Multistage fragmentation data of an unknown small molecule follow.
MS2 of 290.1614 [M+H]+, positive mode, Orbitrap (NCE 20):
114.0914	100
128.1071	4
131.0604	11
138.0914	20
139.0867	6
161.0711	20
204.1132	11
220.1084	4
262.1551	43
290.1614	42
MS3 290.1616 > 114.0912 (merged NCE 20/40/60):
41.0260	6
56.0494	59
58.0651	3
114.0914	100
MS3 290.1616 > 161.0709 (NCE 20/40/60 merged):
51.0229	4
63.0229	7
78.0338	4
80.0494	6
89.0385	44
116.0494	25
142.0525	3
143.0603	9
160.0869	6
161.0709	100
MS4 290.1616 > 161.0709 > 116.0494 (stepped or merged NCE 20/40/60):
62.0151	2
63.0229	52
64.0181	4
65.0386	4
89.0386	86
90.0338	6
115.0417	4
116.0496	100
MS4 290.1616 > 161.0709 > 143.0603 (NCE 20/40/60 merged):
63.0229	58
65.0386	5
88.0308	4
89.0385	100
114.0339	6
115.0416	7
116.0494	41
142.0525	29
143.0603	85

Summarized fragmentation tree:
C14H20N5O2+ -(C8H8N4O)-> C6H12NO+
FORMULA: C14H19N5O2
SMILES: CC1COCCN1Cc1cn(-c2ccnc(CO)c2)nn1
